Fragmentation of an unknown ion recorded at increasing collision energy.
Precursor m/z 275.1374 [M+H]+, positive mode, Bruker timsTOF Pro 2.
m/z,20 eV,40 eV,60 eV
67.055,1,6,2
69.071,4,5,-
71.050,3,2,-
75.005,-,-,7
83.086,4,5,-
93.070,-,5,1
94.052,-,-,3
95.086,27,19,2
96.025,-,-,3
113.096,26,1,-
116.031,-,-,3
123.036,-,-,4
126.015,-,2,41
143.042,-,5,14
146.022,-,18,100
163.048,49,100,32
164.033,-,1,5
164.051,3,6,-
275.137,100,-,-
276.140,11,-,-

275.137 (C13H18F3N2O+) is most intense at low collision energy but is overtaken by 146.022 (C6H3F3N+) at high collision energy.
1. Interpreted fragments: 163.048 C6H6F3N2+, 146.022 C6H3F3N+, 126.015 C6H2F2N+, 113.096 C7H13O+, 95.086 C7H11+
2. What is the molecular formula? C13H17F3N2O
3. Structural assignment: c1(C(F)(F)F)ccc(NC(C)C2CCOCC2)nc1
